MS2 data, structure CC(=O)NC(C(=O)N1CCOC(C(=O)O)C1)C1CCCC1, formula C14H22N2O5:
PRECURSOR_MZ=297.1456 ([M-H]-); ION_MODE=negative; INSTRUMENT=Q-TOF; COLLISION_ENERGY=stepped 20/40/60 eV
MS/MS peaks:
130.0509[100] [C5H8NO3-]
138.0924[2] [C8H12NO-]
142.0867[7] [C7H12NO2-]
166.0873[7] [C9H12NO2-]
167.1188[33] [C9H15N2O-]
179.1188[7] [C10H15N2O-]
184.0976[24] [C9H14NO3-]
209.1293[32] [C11H17N2O2-]
253.1564[3] [C13H21N2O3-]
297.1460[86] [C14H21N2O5-]
CCS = 169.1
